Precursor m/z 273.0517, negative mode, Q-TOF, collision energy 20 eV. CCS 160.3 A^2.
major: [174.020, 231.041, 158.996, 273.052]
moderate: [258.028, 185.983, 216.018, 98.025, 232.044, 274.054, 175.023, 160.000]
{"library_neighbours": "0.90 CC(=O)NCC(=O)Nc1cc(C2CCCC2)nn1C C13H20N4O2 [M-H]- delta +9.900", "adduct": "[M-H]-", "candidate_formulas": "C11H12F2N2O2S (+0.8 ppm), C19H8F2 (-1.6 ppm), C9H17F2O3PS (-5.2 ppm), C7H12F2N2O7 (-8.3 ppm), C11H7FN6O2 (-9.0 ppm); 41 CHNOPSFCl formulas within 10 ppm", "formula": "C11H12F2N2O2S", "neutral_losses": "C2H2O (ketene) to 231.041", "groups": "amide; thioether; benzene ring; aryl fluoride", "smiles": "N(C(=O)CNC(C)=O)c1cc(F)c(SC)c(F)c1"}
